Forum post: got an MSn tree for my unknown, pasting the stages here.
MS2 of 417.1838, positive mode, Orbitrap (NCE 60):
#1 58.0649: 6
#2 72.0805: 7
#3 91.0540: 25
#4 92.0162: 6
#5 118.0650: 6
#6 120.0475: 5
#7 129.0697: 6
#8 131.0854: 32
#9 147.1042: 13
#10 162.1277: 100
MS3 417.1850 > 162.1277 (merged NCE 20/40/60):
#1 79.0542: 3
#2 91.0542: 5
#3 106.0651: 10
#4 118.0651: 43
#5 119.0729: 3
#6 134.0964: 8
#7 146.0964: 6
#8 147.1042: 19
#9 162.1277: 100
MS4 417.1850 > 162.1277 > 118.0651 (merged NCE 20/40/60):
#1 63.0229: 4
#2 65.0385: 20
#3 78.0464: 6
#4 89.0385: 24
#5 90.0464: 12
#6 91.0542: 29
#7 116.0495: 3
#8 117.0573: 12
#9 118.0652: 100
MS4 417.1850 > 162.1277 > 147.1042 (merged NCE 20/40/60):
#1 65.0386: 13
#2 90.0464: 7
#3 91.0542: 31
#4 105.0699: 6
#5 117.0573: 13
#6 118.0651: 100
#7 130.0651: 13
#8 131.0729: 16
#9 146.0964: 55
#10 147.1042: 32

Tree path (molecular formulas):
C22H29N2O4S+ -(C11H13NO4S)-> C11H16N+ -(C3H8)-> C8H8N+
C22H29N2O4S+ -(C11H13NO4S)-> C11H16N+ -(CH3)-> C10H13N+
Q: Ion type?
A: [M+H]+
Q: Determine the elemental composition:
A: C22H28N2O4S
Q: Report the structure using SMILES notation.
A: CCN(CC)S(=O)(=O)c1ccc(CNC(=O)C2(O)CCc3ccccc3C2)cc1
